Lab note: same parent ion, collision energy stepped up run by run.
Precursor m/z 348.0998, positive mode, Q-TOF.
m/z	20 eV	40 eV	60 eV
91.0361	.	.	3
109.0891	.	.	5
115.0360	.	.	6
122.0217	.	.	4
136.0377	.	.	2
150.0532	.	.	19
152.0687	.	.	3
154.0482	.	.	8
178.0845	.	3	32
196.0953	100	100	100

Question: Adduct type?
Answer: [M+H]+
Question: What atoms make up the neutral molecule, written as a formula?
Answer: C14H16F3N3O2S
Question: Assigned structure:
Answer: CC(c1nc(-c2cccs2)no1)N1CCCC(O)(C(F)(F)F)C1
